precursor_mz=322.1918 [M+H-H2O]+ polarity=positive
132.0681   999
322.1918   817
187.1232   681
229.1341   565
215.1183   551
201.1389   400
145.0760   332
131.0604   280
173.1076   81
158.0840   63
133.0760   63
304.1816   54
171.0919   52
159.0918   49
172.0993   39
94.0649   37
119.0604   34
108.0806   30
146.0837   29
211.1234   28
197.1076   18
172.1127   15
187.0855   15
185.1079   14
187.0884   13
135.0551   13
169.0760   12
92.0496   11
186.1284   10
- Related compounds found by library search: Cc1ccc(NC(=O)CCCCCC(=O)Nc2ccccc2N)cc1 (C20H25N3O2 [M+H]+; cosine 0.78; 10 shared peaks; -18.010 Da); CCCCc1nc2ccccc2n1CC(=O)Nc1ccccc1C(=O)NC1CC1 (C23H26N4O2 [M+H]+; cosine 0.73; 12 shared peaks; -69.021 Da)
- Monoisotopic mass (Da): 339.1947
- Formula: C20H25N3O2
- What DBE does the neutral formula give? 10
- Instrument: Orbitrap ID-X
- CE: stepped or merged NCE 20/45/60
